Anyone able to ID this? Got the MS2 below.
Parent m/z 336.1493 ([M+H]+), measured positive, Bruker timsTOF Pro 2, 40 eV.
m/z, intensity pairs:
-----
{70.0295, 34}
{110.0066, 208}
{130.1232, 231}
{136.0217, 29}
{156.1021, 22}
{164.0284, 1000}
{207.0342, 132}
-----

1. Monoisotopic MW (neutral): 335.1416
2. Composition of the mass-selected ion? C15H22N5O2S+
3. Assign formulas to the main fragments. 207.0342 C8H7N4OS+; 164.0284 C7H6N3S+; 130.1232 C7H16NO+; 70.0295 C3H4NO+
4. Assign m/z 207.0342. C8H7N4OS+
5. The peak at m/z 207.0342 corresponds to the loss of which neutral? C7H15NO
6. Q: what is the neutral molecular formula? C15H21N5O2S
7. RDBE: 8
8. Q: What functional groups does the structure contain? urea, morpholine, thiophene
9. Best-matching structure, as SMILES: CCCC1CN(C(=O)NCc2nc(-c3cccs3)n[nH]2)CCO1
